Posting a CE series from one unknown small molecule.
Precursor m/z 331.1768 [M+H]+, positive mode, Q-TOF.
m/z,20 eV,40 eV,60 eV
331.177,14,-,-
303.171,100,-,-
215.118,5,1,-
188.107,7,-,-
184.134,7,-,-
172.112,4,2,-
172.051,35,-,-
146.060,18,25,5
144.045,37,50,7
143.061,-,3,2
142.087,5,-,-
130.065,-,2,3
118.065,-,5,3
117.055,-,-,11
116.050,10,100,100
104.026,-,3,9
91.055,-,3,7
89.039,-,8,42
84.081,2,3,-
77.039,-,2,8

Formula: C17H22N4O3
Smiles: COCC1CN(C(=O)c2ccccc2-n2ccnn2)CC(C)(C)O1
